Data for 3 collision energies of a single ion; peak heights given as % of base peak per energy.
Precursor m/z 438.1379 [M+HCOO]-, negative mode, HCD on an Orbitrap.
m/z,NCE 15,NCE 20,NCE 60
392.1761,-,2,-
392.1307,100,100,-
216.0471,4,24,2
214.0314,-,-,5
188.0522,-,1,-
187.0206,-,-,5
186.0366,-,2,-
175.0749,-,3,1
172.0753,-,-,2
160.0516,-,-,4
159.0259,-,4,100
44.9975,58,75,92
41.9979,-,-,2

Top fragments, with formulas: 392.1307 C23H22NO3S-. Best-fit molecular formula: C23H23NO3S. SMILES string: COc1ccc2c(c1)CCCC2(O)CNC(=O)c1ccc(-c2ccsc2)cc1. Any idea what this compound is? N-[(1-hydroxy-6-methoxy-1,2,3,4-tetrahydronaphthalen-1-yl)methyl]-4-(thiophen-3-yl)benzamide.
